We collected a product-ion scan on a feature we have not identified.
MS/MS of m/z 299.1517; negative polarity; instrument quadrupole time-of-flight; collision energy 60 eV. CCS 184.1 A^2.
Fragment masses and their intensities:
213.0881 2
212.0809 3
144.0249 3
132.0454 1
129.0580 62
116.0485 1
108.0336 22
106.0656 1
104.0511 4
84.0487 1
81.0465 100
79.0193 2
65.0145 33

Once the [M-H]- adduct is accounted for, M = 299.1517 + 1.0073 = 300.1590 Da.
Taking C16H20N4O2 from the 25 candidates at 10 ppm (+1.2 ppm error, RDBE 9).
Explained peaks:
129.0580 C9H7N-, loss of C7H12N3O2
108.0336 C5H4N2O-, loss of C11H15N2O
104.0511 C7H6N-, loss of C9H13N3O2
81.0465 C4H5N2-, loss of C12H14N2O2
65.0145 C3HN2-, loss of C13H18N2O2
Product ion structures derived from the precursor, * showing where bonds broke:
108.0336 *C(=O)c1cc(C)n[nH]1
104.0511 *Cc1ccc(N*)cc1
81.0465 *c1cc(C)n[nH]1
65.0145 *c1cc(*)[nH]n1
Identified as 3-methyl-N-{4-[(morpholin-4-yl)methyl]phenyl}-1H-pyrazole-5-carboxamide (C16H20N4O2); SMILES: c1c(C)n[nH]c1C(=O)Nc1ccc(CN2CCOCC2)cc1
